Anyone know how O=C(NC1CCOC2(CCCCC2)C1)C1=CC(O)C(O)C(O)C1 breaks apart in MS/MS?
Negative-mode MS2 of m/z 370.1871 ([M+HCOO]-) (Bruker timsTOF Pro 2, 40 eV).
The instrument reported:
strong (>30%): 250.1442 288.1598
medium (5-30%): 81.0352 93.0346 111.0454 278.1757
weak (<5%): 83.0510 264.1598 280.1554 306.1730
